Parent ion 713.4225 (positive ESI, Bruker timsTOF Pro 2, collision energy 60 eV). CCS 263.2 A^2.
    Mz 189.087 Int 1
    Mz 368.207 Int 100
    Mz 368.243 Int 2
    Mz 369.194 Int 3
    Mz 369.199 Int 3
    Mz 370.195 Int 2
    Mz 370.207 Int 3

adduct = [2M+Na]+
formula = C18H27N5O2
